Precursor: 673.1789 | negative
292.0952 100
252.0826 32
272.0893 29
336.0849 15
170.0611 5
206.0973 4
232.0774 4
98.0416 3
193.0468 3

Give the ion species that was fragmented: [2M-H]-
Molecule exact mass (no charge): 337.0926
Give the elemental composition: C17H14F3NO3
Annotated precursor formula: C34H27F6N2O6-
Top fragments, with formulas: 336.0849 C17H13F3NO3-, 292.0952 C16H13F3NO-, 272.0893 C16H12F2NO-, 170.0611 C11H8NO-
Total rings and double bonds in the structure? 10
Record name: 1-(naphthalene-2-carbonyl)-3-(trifluoromethyl)pyrrolidine-3-carboxylic acid
Structure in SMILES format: c1(C(=O)N2CCC(C(=O)O)(C(F)(F)F)C2)ccc2ccccc2c1
Instrument: Bruker timsTOF Pro 2
Which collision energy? 40 eV
CCS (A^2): 238.1
